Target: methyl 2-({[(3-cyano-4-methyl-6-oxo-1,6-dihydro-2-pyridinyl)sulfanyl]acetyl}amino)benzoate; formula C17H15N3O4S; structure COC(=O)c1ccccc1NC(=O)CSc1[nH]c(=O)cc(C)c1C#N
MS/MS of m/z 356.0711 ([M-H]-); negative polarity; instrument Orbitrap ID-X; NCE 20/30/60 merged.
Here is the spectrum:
# intense (30-100%)
133.040 / 136.039 / 165.011 / 179.027 / 205.006 / 282.087
# moderate (5-30%)
92.050 / 131.024 / 152.016 / 177.011 / 250.060 / 324.043
